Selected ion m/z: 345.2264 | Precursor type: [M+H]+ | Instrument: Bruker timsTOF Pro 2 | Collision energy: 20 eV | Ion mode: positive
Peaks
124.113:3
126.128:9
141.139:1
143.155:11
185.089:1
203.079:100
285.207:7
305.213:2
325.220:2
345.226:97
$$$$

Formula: C17H27F3N4
Smiles: CN1CCC(C)(CNCc2c(C(F)(F)F)nc3n2CCCC3)CC1
